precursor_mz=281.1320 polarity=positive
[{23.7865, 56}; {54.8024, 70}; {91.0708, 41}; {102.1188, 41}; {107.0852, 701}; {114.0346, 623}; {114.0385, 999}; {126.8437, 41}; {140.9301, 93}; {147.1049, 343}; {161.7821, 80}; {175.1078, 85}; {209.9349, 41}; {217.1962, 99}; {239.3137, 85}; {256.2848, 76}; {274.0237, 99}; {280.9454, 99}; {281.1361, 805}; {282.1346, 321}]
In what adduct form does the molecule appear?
[M+H]+
Q: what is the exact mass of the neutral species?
280.1245
Candidate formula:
C14H20N2O2S
Assign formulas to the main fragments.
114.0385 C5H8NS+; 107.0852 C8H11+
Top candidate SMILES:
Cc1ccc(NC(=O)NC2C3CCC(C3)C2CO)s1
Instrument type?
Bruker timsTOF Pro 2
Which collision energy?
20 eV
CCS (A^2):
247.3
